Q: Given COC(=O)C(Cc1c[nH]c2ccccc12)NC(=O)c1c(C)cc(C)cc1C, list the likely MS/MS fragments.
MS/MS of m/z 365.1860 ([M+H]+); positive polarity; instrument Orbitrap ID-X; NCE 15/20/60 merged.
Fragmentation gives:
91.0538 63
117.0695 21 C9H9+
119.0851 450 C9H11+
137.0957 35
147.0800 999 C10H11O+
